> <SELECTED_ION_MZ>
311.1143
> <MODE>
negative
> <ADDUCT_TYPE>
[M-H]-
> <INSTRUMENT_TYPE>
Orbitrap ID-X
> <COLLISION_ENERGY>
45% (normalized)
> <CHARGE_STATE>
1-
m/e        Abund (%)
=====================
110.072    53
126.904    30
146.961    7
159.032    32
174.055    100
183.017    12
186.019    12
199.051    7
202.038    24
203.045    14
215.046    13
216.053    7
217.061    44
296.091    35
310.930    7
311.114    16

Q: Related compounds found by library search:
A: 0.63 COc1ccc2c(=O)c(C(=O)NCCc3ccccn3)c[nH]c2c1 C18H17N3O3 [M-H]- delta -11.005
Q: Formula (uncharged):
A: C16H16N4O3
Q: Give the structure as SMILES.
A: COc1ccc2c(=O)c(C(=O)NCCc3cnc[nH]3)c[nH]c2c1
